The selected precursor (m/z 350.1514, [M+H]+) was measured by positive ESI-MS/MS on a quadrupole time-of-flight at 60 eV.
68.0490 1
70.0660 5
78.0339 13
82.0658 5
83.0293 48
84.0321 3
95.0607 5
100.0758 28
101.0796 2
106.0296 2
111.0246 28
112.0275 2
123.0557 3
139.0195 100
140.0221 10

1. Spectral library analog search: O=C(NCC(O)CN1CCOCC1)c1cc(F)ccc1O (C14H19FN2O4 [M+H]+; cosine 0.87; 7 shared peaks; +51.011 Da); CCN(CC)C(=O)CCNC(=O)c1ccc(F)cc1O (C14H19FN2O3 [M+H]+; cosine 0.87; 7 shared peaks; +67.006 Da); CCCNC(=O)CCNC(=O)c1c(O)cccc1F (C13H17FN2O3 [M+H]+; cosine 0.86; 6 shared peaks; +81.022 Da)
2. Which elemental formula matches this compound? C17H20FN3O4
3. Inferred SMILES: C1COCCC1(NC(=O)c1cccc(F)c1O)c1nc(C(C)C)no1
